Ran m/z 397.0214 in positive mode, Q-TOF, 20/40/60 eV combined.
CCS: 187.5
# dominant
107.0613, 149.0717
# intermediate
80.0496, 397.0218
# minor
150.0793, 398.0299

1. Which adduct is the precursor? [M+H]+
2. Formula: C16H17BrN2O3S
3. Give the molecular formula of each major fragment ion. 149.0717 C8H9N2O+; 107.0613 C6H7N2+
4. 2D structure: CC(=O)Nc1ccc(NS(=O)(=O)c2cc(Br)c(C)cc2C)cc1
5. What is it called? N-[4-(5-bromo-2,4-dimethylbenzenesulfonamido)phenyl]acetamide
